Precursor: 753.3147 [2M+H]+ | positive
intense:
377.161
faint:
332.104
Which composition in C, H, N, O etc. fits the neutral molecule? C21H20N4O3
Which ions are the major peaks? 377.161 C21H21N4O3+
Proposed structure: CN(C)C(=O)c1ccc(-c2noc(-c3ccc(C(=O)NC4CC4)cc3)n2)cc1
Instrument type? Bruker timsTOF Pro 2
Energy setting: 40 eV
CCS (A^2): 278.6
